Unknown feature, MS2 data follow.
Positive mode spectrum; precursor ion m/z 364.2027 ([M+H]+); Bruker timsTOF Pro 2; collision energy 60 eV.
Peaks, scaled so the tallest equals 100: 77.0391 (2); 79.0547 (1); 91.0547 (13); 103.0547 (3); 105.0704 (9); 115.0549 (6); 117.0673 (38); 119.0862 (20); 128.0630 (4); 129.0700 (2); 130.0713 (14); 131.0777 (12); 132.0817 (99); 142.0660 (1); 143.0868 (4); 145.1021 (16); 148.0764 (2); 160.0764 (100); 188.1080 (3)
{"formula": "C22H25N3O2", "groups": "lactam; urea; benzene ring", "smiles": "CN1C(=O)Cc2cc(CNC(=O)N3CCCc4ccccc4CC3)ccc21"}
